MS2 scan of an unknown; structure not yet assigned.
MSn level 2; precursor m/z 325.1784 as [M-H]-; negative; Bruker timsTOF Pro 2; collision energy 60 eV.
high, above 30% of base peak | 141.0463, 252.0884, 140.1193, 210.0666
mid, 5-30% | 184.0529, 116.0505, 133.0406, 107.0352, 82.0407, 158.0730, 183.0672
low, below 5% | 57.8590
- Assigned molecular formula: C17H22N6O
- Substructures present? primary amine; aniline nitrogen; benzene ring; pyrazole; pyrimidine
- Any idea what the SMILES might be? CC(C)CC(CN)Nc1nc2c(cnn2-c2ccccc2)c(=O)[nH]1
